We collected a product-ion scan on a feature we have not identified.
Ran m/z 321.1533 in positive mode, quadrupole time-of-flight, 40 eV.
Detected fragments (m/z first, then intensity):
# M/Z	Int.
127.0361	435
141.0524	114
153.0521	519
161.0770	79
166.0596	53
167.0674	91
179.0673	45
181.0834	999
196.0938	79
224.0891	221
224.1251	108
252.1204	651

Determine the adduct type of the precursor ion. [M+H]+
Formula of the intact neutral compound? C16H18F2N4O
Assigned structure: O=C(CCn1ccnn1)N1CCC(c2cccc(F)c2F)CC1
